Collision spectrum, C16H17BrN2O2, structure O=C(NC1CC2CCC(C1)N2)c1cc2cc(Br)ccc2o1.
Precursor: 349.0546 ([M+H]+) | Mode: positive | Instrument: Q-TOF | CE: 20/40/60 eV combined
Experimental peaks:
MAJOR: 77.0387 [C6H5+], 91.0542 [C7H7+], 93.0699 [C7H9+], 222.9394 [C9H4BrO2+], 332.0283 [C16H15BrNO2+], 349.0554 [C16H18BrN2O2+]
CCS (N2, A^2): 186.9
